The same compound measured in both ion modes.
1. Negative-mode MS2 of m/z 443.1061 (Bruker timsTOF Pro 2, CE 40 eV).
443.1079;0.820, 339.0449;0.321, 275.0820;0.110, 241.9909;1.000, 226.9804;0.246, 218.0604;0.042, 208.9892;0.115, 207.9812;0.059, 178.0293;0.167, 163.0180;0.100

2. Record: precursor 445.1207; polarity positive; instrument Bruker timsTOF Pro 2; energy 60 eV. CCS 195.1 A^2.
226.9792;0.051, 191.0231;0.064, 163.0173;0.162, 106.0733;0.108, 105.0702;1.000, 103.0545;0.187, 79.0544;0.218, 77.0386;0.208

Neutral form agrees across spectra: 444.1134 from 443.1061 as [M-H]-; 444.1134 from 445.1207 as [M+H]+.
- Based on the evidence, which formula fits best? C20H20F4N2O3S
- Determine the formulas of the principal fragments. from the [M+H]+ precursor, 105.0702 C8H9+, 103.0545 C8H7+, 79.0544 C6H7+, 77.0386 C6H5+
- Top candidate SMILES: O=C1CC(CNS(=O)(=O)c2ccc(F)c(C(F)(F)F)c2)CN1CCc1ccccc1
